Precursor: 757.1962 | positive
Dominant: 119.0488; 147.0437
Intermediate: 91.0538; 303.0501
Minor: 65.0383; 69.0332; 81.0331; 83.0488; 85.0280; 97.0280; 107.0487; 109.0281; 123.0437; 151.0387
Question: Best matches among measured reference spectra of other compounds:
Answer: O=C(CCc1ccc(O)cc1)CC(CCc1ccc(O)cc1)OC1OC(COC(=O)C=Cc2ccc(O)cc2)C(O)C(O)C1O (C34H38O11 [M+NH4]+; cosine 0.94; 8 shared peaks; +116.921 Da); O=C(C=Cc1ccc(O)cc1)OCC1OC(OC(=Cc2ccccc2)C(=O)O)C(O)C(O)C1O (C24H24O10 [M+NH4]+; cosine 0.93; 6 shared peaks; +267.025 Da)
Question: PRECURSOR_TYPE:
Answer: [M+H]+
Question: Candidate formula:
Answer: C36H36O18
Question: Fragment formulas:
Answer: 303.0501 C15H11O7+; 147.0437 C9H7O2+; 119.0488 C8H7O+; 91.0538 C7H7+; 81.0331 C5H5O+
Question: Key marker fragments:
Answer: 147.0437 = coumaroyl acylium; 91.0538 = benzyl/tropylium
Question: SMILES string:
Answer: CC1OC(Oc2c(-c3ccc(O)c(O)c3)oc3cc(O)cc(O)c3c2=O)C(OC2OC(COC(=O)C=Cc3ccc(O)cc3)C(O)C(O)C2O)C(O)C1O
Question: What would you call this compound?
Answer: Quercetin 3-O-[2''-O-(6'''-O-p-coumaroyl)-b-D-glucopyranosyl]-a-L-rhamnopyranoside
Question: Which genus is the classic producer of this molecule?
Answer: Ginkgo
Question: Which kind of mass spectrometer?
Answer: Orbitrap ID-X
Question: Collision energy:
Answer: 60% (normalized)
